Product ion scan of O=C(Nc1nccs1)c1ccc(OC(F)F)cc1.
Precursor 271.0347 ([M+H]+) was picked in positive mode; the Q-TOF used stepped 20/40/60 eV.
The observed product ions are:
> 30 % | 171.026, 121.029 [C7H5O2+]
5–30 % | 271.035 [C11H9F2N2O2S+], 93.034 [C6H5O+]
≤ 5 % | 95.029 [C6H4F+], 65.039 [C5H5+], 253.024 [C11H7F2N2OS+]
